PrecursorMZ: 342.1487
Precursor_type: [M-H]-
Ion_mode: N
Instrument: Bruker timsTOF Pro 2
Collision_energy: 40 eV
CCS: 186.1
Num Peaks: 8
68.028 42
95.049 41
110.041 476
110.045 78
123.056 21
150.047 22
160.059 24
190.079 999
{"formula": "C16H18FN7O", "smiles": "Cc1cc(NC(=O)NCCCn2ccnn2)nn1-c1cccc(F)c1"}
